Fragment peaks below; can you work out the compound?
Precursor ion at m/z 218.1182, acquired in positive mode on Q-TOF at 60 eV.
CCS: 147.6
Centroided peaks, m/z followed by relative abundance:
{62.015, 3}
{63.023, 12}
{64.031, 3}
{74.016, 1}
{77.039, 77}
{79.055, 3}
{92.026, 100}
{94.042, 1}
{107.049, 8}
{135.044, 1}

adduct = [M+H-CH3OH]+
formula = C14H19NO3
smiles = C1(C(CNC(=O)c2cccc(OC)c2)OC)CC1
